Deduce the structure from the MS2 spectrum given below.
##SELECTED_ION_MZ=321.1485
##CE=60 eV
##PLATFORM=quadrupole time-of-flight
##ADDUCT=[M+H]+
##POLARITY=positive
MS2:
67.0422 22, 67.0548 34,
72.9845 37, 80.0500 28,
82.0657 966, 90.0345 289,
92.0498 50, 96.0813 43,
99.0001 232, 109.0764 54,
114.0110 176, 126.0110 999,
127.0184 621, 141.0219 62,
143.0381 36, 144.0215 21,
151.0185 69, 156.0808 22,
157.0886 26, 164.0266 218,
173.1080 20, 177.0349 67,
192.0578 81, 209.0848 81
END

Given [M+H]+, one obtains M = 321.1485 - 1.0073 = 320.1412 Da.
formula_candidates=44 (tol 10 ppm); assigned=C16H21ClN4O; error=+2.6 ppm; rdbe=8
Top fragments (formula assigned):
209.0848 C11H14ClN2+, loss of C5H8N2O
192.0578 C11H11ClN+, loss of C5H11N3O
164.0266 C9H7ClN+, loss of C7H15N3O
141.0219 C6H6ClN2+, loss of C10H16N2O
126.0110 C6H5ClN+, loss of C10H17N3O
114.0110 C5H5ClN+, loss of C11H17N3O
109.0764 C6H9N2+, loss of C10H13ClN2O
90.0345 C6H4N+, loss of C10H18ClN3O
82.0657 C5H8N+, loss of C11H14ClN3O
Which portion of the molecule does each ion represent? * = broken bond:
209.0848 *C1(NCc2cc(Cl)ccn2)CCCC1
141.0219 *NCc1cc(Cl)ccn1
126.0110 *Cc1cc(Cl)ccn1
114.0110 *c1cc(Cl)ccn1
Formula C16H21ClN4O - structure CC(C)c1nc(C2(NCc3cc(Cl)ccn3)CCCC2)no1.
